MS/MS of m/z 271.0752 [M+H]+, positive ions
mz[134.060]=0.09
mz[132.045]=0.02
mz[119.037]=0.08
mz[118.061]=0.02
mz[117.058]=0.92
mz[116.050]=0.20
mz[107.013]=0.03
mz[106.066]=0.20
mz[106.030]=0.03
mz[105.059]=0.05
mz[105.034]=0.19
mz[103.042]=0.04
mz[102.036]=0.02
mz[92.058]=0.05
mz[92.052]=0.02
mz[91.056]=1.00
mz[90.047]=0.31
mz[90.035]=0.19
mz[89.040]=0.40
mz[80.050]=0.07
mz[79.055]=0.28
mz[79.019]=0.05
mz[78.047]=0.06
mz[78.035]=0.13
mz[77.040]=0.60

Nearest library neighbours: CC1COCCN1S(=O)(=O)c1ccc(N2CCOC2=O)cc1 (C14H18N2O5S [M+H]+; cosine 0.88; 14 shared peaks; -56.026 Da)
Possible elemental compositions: C11H14N2O4S (+1.8 ppm), C8H15FN2O5S (-2.4 ppm), C14H13F3S (-4.0 ppm), C13H16Cl2N2 (-4.2 ppm); 39 CHNOPSFCl formulas within 10 ppm
Which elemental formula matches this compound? C11H14N2O4S
What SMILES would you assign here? CN(C)S(=O)(=O)c1ccc(N2CCOC2=O)cc1
Name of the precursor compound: N,N-dimethyl-4-(2-oxo-1,3-oxazolidin-3-yl)benzene-1-sulfonamide
MS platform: Bruker timsTOF Pro 2
Which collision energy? 60 eV
CCS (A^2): 159.5
